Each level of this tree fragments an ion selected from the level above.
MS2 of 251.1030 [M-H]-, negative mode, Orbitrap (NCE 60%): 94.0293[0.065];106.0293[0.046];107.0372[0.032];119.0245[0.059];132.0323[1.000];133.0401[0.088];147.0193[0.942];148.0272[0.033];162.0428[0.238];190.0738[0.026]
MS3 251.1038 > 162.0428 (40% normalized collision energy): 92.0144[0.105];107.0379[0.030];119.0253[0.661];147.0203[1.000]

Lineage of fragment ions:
C12H15N2O4- -(C4H9O2)-> C8H6N2O2-
1. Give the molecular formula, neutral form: C12H16N2O4
2. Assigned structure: CCCN(CC(=O)O)C(=O)c1cccnc1OC
